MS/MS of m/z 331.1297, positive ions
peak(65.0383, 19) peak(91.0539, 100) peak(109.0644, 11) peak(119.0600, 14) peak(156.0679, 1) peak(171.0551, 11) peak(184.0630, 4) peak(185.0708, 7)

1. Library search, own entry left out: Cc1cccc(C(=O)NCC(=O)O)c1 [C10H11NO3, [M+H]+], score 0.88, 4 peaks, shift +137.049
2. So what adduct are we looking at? [M+H]+
3. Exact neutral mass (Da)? 330.1229
4. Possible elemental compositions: C18H14N6O (-1.5 ppm), C16H24FO2PS (+1.7 ppm), C20H17F3O (-2.2 ppm), C13H14F4N6 (+2.5 ppm); 30 CHNOPSFCl formulas within 5 ppm
5. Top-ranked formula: C18H14N6O
6. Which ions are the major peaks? 171.0551 C10H7N2O+; 91.0539 C7H7+
7. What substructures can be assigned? amide, benzene ring, pyridine
8. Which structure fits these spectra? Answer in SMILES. Cc1ccc(-n2nnc(C(=O)Nc3cccc4ncccc34)n2)cc1
9. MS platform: Orbitrap ID-X
10. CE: NCE 60
